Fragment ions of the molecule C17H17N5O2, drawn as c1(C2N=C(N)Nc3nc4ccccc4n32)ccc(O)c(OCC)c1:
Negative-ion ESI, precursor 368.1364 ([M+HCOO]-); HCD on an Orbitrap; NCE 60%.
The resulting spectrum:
strong (>30%): 157.0510
medium (5-30%): 132.0559 135.0317 136.0395 160.0269
weak (<5%): 164.0707
